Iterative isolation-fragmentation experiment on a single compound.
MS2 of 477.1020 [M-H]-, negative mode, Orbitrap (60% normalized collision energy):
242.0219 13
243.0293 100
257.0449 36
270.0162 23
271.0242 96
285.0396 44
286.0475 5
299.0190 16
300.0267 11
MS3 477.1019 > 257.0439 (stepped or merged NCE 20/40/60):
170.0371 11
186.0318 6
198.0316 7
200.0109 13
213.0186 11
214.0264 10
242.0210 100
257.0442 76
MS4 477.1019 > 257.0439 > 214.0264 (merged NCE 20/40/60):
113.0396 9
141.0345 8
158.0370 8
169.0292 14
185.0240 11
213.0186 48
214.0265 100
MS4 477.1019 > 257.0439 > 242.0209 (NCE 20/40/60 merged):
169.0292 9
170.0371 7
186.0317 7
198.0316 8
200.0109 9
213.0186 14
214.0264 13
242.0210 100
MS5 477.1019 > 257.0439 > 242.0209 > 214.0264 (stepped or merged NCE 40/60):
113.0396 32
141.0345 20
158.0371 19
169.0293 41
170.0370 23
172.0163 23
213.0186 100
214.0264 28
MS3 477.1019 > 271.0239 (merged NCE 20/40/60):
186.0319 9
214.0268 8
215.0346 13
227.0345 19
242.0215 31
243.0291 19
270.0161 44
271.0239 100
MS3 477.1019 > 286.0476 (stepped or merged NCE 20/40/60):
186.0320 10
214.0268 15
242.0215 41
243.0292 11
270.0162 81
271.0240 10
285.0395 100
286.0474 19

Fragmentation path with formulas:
C22H21O12- -(C8H12O7)-> C14H9O5- -(C2H3O)-> C12H6O4-
C22H21O12- -(C8H12O7)-> C14H9O5- -(CH3)-> C13H6O5- -(CO)-> C12H6O4-
C22H21O12- -(C8H14O6)-> C14H7O6-
C22H21O12- -(C7H11O6)-> C15H10O6-
{"formula": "C22H22O12", "name": "isorhamnetin-3-O-glucoside", "smiles": "O(C)c1cc(-c2oc3cc(O)cc(O)c3c(=O)c2OC2OC(CO)C(O)C(O)C2O)ccc1O"}
